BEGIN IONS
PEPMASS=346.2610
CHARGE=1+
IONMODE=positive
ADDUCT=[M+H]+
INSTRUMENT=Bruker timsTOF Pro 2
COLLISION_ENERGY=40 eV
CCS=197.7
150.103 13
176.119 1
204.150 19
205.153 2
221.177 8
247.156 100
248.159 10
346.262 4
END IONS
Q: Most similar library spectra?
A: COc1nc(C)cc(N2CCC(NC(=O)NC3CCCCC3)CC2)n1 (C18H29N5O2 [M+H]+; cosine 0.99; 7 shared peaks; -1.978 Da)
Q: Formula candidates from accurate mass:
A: C19H31N5O (+2.5 ppm), C19H39NS2 (+3.9 ppm), C14H31F4N5 (+6.3 ppm), C18H35NO5 (+6.4 ppm); 8 CHNOPSFCl formulas within 10 ppm
Q: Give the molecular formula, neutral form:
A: C19H31N5O
Q: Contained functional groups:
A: urea; piperidine; pyrimidine
Q: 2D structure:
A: CC(C)c1nccc(N2CCC(NC(=O)NC3CCCCC3)CC2)n1
Q: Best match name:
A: 1-cyclohexyl-3-{1-[2-(propan-2-yl)pyrimidin-4-yl]piperidin-4-yl}urea
